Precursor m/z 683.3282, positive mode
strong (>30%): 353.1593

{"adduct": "[2M+Na]+", "formula": "C17H22N4O3", "instrument": "Bruker timsTOF Pro 2", "collision_energy": "40 eV", "ccs": "253.3"}
